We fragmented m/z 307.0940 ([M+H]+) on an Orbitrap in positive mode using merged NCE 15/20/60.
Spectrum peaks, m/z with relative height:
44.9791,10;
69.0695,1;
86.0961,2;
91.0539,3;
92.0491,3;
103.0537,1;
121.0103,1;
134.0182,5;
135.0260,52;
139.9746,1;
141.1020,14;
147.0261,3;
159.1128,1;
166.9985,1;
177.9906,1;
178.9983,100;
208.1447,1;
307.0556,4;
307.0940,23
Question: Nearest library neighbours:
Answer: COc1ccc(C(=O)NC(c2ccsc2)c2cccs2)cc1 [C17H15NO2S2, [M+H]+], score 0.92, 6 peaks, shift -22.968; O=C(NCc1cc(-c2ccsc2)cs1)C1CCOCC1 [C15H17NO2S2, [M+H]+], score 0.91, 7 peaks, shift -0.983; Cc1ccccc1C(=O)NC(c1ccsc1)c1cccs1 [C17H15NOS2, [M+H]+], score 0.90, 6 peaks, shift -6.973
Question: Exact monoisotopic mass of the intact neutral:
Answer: 306.0861
Question: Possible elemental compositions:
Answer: C11H15FN2O7 (+1.3 ppm), C12H19FN2O2S2 (-1.6 ppm), C15H18N2OS2 (+2.2 ppm), C13H23O2PS2 (-3.2 ppm); 35 CHNOPSFCl formulas within 5 ppm
Question: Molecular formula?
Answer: C15H18N2OS2
Question: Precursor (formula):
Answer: C15H19N2OS2+
Question: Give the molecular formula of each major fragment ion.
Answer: 178.9983 C9H7S2+; 141.1020 C7H13N2O+; 92.0491 C6H6N+
Question: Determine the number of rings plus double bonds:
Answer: 8
Question: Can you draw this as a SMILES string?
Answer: O=C(NCc1cc(-c2ccsc2)cs1)NC1CCCC1
